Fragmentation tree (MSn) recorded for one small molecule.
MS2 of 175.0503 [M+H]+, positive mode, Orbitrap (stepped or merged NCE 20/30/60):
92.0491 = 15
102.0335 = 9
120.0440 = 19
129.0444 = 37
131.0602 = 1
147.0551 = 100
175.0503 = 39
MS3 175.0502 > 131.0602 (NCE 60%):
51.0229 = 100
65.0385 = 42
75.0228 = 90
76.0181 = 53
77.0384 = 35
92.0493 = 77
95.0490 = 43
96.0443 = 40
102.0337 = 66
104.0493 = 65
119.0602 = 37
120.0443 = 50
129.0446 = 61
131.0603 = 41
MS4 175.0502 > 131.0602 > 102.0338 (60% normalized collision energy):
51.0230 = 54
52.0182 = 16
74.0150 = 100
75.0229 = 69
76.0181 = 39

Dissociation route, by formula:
C9H7N2O2+ -(CO2)-> C8H7N2+ -(CH3N)-> C7H4N+
Deduce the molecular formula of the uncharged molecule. C9H6N2O2. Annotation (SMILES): O=C(O)c1ccc2cccnc2n1.
